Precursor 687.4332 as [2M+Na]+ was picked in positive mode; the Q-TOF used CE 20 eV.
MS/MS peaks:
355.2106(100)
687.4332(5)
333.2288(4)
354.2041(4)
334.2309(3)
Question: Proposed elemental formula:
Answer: C18H28N4O2
